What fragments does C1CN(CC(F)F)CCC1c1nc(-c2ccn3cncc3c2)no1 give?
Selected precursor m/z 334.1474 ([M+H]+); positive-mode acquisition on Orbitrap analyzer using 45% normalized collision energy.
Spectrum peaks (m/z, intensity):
160.0505;100
144.0616;76
334.1475;73
146.0774;56
145.0696;43
256.1320;39
148.0930;34
96.0806;29
173.0649;27
159.0665;27
176.0882;25
148.0756;15
172.0569;15
151.0498;11
120.0616;11
150.0661;10
158.0773;10
92.0305;9
